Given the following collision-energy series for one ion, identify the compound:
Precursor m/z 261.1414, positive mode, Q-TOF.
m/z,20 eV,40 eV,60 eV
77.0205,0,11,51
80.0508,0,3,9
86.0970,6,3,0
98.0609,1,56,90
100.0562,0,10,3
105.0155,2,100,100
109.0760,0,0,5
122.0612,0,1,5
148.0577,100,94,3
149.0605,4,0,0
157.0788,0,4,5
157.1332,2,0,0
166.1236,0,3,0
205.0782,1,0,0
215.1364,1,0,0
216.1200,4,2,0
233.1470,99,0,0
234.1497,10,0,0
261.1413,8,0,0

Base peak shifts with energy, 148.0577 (C6H8F2NO+) first, then 105.0155 (C4H3F2O+) at the top of the ramp.
Question: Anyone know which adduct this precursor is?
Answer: [M+H]+
Question: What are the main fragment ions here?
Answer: 233.1470 C11H19F2N2O+, 148.0577 C6H8F2NO+, 105.0155 C4H3F2O+, 98.0609 C5H8NO+, 77.0205 C3H3F2+
Question: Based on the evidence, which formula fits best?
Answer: C12H18F2N2O2
Question: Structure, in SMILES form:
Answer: N1(C(=O)C2CC2(F)F)CCNC(=O)C1CC(C)C
